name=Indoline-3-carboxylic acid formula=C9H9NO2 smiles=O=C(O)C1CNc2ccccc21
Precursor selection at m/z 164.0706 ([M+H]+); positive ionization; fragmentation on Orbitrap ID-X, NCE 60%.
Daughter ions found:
65.0383:5 91.0539:100 117.0570:10 118.0648:70
